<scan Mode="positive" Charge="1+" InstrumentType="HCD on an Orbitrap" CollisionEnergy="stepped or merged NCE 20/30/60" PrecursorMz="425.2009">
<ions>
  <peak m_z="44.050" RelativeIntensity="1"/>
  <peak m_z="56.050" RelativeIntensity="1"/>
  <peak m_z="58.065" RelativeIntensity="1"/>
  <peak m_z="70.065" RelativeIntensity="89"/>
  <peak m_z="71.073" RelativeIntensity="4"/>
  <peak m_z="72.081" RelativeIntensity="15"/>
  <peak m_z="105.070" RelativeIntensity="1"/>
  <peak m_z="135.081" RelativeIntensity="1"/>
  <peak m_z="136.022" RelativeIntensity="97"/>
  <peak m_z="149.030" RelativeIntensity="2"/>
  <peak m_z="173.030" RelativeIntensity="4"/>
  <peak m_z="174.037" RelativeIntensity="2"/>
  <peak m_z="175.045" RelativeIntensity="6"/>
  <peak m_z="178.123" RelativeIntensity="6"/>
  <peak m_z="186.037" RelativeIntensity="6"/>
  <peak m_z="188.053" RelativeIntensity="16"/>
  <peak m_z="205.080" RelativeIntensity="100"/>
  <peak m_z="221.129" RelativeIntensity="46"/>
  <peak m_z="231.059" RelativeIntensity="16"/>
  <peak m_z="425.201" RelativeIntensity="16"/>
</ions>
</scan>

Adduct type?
[M+H]+
Possible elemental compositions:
C23H25F5N2 (-0.4 ppm), C23H28N4O2S (+0.8 ppm), C20H29FN4O3S (-1.9 ppm), C14H28F4N4O6 (-2.1 ppm), C12H28ClF3N8O3 (+2.7 ppm); 69 CHNOPSFCl formulas within 5 ppm
Q: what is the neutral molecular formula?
C23H28N4O2S
Substructure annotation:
tertiary amine, urea, benzene ring, pyrrolidine, thiazole
Structure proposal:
CN(C)CCOc1cccc(CNC(=O)N2CCCC2c2nc3ccccc3s2)c1
